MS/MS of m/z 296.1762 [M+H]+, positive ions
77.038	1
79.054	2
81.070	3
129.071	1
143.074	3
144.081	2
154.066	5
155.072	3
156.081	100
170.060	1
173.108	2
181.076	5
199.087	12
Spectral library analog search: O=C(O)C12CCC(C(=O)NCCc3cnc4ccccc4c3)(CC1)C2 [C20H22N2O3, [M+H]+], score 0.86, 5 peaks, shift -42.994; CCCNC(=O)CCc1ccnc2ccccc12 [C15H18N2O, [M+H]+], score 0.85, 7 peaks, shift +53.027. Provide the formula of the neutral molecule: C18H21N3O. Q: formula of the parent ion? C18H22N3O+. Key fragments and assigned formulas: 199.087 C12H11N2O+; 181.076 C12H9N2+; 156.081 C11H10N+; 154.066 C11H8N+; 81.070 C6H9+. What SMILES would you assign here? NC1CC(C(=O)NCCc2ccc3ncccc3c2)C2CC12. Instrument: Bruker timsTOF Pro 2. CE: 40 eV. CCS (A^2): 163.3.
